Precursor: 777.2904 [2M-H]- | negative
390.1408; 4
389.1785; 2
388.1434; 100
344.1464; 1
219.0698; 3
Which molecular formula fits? C20H24ClN3O3. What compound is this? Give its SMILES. Cc1nn(Cc2ccccc2Cl)c(C)c1C(=O)NC1CCC(C(=O)O)CC1. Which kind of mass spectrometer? Bruker timsTOF Pro 2. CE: 60 eV. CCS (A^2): 274.6.
